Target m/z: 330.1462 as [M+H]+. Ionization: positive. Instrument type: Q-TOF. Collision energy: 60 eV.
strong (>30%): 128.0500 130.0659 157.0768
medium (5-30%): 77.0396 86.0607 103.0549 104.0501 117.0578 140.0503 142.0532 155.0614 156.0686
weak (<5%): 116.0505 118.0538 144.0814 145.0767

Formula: C17H19N3O4
Smiles: O=C(O)C1COCCN1C(=O)CCc1cnn(-c2ccccc2)c1
